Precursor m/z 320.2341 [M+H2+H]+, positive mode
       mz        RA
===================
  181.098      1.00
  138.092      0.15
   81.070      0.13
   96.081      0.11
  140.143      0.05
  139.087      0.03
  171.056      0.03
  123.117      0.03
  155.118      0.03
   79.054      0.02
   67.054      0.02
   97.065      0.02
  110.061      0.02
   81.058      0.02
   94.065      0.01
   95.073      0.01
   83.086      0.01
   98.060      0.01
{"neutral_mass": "317.2103", "formula": "C18H27N3O2", "fragments": "181.098 C9H13N2O2+, 139.087 C7H11N2O+, 138.092 C8H12NO+, 96.081 C6H10N+, 81.070 C6H9+", "groups": "tertiary amine, urea, benzene ring, piperidine", "smiles": "c1ccc(C)c(OCCCN2CCCC(N3CCNC3=O)C2)c1", "instrument": "Bruker timsTOF Pro 2", "collision_energy": "40 eV", "ccs": "177.0"}
